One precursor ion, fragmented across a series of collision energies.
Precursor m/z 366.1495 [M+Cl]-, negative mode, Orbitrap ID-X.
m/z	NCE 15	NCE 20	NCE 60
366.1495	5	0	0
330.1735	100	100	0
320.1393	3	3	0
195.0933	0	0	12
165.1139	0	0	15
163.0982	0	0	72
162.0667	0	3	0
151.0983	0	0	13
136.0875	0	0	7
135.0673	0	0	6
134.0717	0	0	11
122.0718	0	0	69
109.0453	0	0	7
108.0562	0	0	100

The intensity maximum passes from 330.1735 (C17H21FN5O-) at low energy to 108.0562 (C5H6N3-) at high energy.
Fragments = 330.1735 C17H21FN5O-, 165.1139 C8H13N4-, 163.0982 C8H11N4-, 151.0983 C7H11N4-, 134.0717 C7H8N3-, 122.0718 C6H8N3-, 108.0562 C5H6N3-
Formula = C17H22FN5O
Smiles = Cc1nc(C2CCN(CC(=O)NCc3ccc(C)c(F)c3)C2)n[nH]1
